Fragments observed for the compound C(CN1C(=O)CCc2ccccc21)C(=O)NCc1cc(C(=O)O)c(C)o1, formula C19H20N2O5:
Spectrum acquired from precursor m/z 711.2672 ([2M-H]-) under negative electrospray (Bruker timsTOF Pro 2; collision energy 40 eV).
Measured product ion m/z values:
146.061   17 [C9H8NO-]
164.072   8 [C9H10NO2-]
311.140   7 [C18H19N2O3-]
355.129   100 [C19H19N2O5-]
Ion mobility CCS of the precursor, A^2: 269.0
